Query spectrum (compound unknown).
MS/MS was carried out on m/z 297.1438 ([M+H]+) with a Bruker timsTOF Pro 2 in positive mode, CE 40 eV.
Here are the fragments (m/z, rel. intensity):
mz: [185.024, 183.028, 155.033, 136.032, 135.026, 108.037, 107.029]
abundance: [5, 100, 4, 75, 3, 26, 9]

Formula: C15H21FN2OS
Smiles: CSCc1cc(C(=O)N2CCC(N)CC2C)ccc1F
